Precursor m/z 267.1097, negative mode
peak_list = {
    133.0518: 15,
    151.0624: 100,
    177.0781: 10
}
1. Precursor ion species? [M-H]-
2. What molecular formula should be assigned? C11H16N4O4
3. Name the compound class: Organoheterocyclic compounds > Imidazodiazepines
4. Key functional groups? alcohol, imidazole
5. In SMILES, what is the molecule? OCC1OC(n2cnc3c2NC=NCC3O)CC1O
6. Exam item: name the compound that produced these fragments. pentostatin
7. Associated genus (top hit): Streptomyces
8. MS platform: Orbitrap ID-X
9. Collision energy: 30% (normalized)
